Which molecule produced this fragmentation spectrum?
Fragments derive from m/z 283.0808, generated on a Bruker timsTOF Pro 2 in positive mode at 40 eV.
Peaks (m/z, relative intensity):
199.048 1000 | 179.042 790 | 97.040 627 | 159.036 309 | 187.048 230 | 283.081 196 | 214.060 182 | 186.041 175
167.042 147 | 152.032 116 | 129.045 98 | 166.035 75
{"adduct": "[M+H]+", "formula": "C12H9F3N4O", "smiles": "c12ccccc1n(Cc1noc(C)n1)c(C(F)(F)F)n2", "name": "1-[(5-methyl-1,2,4-oxadiazol-3-yl)methyl]-2-(trifluoromethyl)-1H-1,3-benzodiazole"}
